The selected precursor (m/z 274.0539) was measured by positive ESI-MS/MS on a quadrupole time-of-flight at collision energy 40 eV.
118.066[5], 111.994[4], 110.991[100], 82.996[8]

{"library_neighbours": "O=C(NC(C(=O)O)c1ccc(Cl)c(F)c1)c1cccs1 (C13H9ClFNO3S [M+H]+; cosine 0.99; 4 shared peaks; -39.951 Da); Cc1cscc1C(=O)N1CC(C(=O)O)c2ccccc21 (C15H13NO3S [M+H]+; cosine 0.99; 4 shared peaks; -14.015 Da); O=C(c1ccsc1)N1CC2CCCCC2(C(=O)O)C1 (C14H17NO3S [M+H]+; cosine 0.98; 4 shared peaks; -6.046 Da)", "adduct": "[M+H]+", "candidate_formulas": "C14H11NO3S (+2.4 ppm), C11H10ClF2N3O (-5.2 ppm), C9H11F4NO2S (+7.2 ppm), C6H10ClF2N5O3 (+9.5 ppm); 33 CHNOPSFCl formulas within 10 ppm", "formula": "C14H11NO3S", "fragments": "118.066 C8H8N+; 110.991 C5H3OS+; 82.996 C4H3S+", "smiles": "O=C(O)C1CN(C(=O)c2ccsc2)c2ccccc21", "name": "1-(thiophene-3-carbonyl)-2,3-dihydro-1H-indole-3-carboxylic acid"}
